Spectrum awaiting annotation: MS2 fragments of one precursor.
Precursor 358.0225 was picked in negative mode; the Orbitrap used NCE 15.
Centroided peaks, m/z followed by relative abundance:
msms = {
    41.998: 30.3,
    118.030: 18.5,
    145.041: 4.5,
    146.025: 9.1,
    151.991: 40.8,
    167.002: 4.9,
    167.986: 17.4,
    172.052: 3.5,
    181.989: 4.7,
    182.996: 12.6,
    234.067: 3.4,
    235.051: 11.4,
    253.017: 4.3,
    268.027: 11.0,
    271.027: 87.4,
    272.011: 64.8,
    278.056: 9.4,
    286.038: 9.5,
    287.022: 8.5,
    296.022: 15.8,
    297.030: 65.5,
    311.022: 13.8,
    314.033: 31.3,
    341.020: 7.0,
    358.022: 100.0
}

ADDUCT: [M-H]-
FORMULA: C16H10ClN3O5
GROUPS: imide, phenol, aniline nitrogen, nitro, benzene ring, aryl chloride
SMILES: c1cccc([N+](=O)[O-])c1C1=C(Nc2ccc(O)c(Cl)c2)C(=O)NC1=O
